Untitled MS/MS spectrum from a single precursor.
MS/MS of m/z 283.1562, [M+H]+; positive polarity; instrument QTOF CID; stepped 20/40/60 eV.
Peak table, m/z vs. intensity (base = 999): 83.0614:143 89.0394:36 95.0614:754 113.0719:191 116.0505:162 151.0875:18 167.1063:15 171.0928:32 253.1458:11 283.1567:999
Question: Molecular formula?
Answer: C16H18N4O
Question: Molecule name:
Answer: 3-({[(2S,3S)-2-(1-methyl-1H-pyrazol-5-yl)oxolan-3-yl]amino}methyl)benzonitrile
Question: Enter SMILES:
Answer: Cn1nccc1C1OCCC1NCc1cccc(C#N)c1
